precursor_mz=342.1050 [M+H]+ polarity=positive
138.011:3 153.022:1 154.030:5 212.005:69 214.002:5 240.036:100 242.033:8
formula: C15H20ClN3O2S
precursor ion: C15H21ClN3O2S+
fragments: 240.036 C10H11ClN3S+; 212.005 C8H7ClN3S+
smiles: CCn1c(SCC(C)(CO)CO)nnc1-c1cccc(Cl)c1
instrument: Bruker timsTOF Pro 2
collision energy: 40 eV
